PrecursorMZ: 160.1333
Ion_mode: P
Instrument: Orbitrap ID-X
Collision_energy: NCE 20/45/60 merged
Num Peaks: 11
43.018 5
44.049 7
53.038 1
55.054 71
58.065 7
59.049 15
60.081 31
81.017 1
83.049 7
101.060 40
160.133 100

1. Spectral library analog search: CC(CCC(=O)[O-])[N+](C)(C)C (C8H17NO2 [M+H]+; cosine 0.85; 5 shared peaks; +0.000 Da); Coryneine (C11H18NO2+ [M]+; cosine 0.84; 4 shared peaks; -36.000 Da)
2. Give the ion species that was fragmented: [M]+
3. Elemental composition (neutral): C8H18NO2+
4. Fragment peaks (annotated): 101.060 C5H9O2+; 83.049 C5H7O+; 60.081 C3H10N+; 59.049 C3H7O+; 58.065 C3H8N+; 55.054 C4H7+; 44.049 C2H6N+; 43.018 C2H3O+
5. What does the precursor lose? C3H9N (trimethylamine) to 101.060
6. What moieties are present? carboxylic acid, quaternary ammonium
7. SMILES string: C[N+](C)(C)CCCCC(=O)O
8. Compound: delta-Valerobetaine
